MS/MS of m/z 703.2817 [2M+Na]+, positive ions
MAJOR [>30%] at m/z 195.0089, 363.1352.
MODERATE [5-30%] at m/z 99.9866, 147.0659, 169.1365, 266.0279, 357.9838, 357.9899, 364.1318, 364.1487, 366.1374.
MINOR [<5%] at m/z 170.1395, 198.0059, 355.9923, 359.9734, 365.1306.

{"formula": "C16H24N2O4S", "precursor_ion": "C32H48N4NaO8S2+", "smiles": "CC1CCN(C(=O)NCCOc2ccc(S(C)(=O)=O)cc2)CC1", "instrument": "Bruker timsTOF Pro 2", "collision_energy": "60 eV", "ccs": "248.2"}
